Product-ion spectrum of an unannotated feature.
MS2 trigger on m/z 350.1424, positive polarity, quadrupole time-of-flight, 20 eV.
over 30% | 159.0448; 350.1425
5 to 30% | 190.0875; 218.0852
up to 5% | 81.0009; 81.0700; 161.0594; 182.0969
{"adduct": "[M+H]+", "formula": "C18H23NO4S", "smiles": "Cc1c(C(=O)N(C)C2CCCCC2S(C)(=O)=O)oc2ccccc12"}
